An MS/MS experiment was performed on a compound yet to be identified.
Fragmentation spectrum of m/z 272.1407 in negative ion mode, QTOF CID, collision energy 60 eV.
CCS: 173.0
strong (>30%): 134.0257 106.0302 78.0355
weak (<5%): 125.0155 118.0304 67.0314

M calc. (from [M-H]-): 272.1407 + 1.0073 = 273.1480 Da
With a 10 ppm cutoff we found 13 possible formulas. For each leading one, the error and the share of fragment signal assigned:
C15H19N3O2 +0.9 ppm, 100%
C8H19N9S -1.6 ppm, 98%
C10H20ClN7 +4.0 ppm, 98%
C8H16FN9O +6.6 ppm, 57%
The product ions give C15H19N3O2 and C8H19N9S the same support; formula: C15H19N3O2 (+0.9 ppm, RDBE 8).
Diagnostic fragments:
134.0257 C7H4NO2-, loss of C8H14N2
106.0302 C6H4NO-, loss of C9H14N2O
78.0355 C5H4N-, loss of C10H14N2O2
67.0314 C3H3N2-, loss of C12H15NO2
Substructures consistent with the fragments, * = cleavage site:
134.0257 *Oc1ccc(NC(*)=O)cc1
106.0302 *Nc1ccc(O*)cc1
67.0314 *n1cccn1
Solution: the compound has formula C15H19N3O2 and SMILES CC(C)Oc1ccc(NC(=O)CCn2cccn2)cc1.
